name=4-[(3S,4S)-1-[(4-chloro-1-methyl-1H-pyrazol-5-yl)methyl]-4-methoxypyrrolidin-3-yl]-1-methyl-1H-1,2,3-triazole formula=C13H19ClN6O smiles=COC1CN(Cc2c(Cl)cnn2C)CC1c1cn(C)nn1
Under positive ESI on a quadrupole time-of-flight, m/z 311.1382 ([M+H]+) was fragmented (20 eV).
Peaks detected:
121.0766 | 3% <C7H9N2+>
122.0843 | 4% <C7H10N2+>
126.0921 | 6%
129.0219 | 63% <C5H6ClN2+>
181.1090 | 18% <C8H13N4O+>
195.1248 | 4% <C9H15N4O+>
236.0829 | 2%
311.1388 | 100% <C13H20ClN6O+>
Ion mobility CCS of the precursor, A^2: 168.4
